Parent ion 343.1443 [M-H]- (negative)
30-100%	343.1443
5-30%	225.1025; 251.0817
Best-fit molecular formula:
C22H20N2O2
2D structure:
Cc1ccc(NC(=O)c2cccc(NC(=O)Cc3ccccc3)c2)cc1
Which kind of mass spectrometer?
Orbitrap ID-X
Energy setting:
20% (normalized)
